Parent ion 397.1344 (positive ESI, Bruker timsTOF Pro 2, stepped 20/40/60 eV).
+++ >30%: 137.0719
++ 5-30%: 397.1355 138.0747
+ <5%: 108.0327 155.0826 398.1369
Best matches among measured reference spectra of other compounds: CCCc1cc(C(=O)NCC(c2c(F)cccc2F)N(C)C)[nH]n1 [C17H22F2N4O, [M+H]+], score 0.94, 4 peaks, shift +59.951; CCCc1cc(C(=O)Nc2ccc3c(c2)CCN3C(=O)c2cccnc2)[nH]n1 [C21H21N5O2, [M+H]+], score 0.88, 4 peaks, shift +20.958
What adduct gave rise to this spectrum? [M+H]+
Neutral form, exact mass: 396.1268
Anyone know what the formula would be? C17H21FN4O4S
Moieties: amide, sulfonamide, benzene ring, morpholine, pyrazole, aryl fluoride
Molecular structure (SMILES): c1(C(=O)Nc2ccc(F)c(S(=O)(=O)N3CCOCC3)c2)cc(CCC)n[nH]1
Identity: N-[4-fluoro-3-(morpholine-4-sulfonyl)phenyl]-3-propyl-1H-pyrazole-5-carboxamide
